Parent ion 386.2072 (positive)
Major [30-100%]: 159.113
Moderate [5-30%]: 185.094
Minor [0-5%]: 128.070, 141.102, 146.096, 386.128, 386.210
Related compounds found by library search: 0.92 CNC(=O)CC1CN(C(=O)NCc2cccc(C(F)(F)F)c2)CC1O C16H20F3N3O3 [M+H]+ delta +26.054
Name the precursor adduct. [M+H]+
Determine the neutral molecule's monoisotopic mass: 385.2002
MolecularFormula: C21H27N3O4
Looking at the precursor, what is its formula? C21H28N3O4+
Anyone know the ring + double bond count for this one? 10
Proposed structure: C1(O)CN(C(=O)NCCc2ccc(OC)c3ccccc23)CC1CC(=O)NC
Instrument: Orbitrap ID-X
Collision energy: NCE 20%
